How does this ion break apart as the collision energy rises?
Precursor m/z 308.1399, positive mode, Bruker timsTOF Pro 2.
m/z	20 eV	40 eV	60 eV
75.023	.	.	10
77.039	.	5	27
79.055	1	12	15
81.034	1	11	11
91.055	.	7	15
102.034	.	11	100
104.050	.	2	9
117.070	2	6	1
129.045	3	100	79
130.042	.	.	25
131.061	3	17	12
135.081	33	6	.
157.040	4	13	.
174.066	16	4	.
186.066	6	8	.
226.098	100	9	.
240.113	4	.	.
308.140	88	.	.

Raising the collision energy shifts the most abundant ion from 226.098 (C13H12N3O+) to 102.034 (C7H4N+).
{"adduct": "[M+H]+", "fragments": "226.098 C13H12N3O+, 174.066 C9H8N3O+, 157.040 C9H5N2O+, 135.081 C9H11O+, 131.061 C8H7N2+, 129.045 C8H5N2+, 102.034 C7H4N+, 91.055 C7H7+", "formula": "C18H17N3O2", "smiles": "O=C(c1nncc2ccccc12)N1CCCCC1c1ccco1"}
